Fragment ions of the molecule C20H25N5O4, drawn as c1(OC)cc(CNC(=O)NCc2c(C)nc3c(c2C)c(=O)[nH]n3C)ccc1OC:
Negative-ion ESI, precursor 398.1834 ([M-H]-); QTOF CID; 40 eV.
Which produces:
Small (0-5%) | 132.0800 176.0809 176.0854 202.0957 202.0995 205.1104 209.0902
Medium (5-30%) | 161.0581 209.0954
Large (30-100%) | 173.0591 180.0526 188.0831
